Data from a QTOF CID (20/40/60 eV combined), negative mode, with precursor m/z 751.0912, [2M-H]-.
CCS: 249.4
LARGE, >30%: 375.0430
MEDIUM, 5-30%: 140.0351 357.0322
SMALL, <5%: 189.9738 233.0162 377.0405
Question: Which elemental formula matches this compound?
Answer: C14H17ClN2O6S
Question: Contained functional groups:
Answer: carboxylic acid; amide; sulfonamide; benzene ring; aryl chloride
Question: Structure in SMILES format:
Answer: O=C(O)C1CCC(C(=O)NCCNS(=O)(=O)c2cccc(Cl)c2)O1
Question: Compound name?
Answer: (2R,5S)-5-{[2-(3-chlorobenzenesulfonamido)ethyl]carbamoyl}oxolane-2-carboxylic acid
